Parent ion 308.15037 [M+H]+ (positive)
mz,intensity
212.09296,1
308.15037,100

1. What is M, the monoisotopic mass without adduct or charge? 307.1433
2. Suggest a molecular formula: C17H17N5O
3. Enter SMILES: O=C(Nc1cccc(-c2ccc3nncn3n2)c1)C1CCCC1
4. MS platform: Orbitrap ID-X
5. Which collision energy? NCE 20
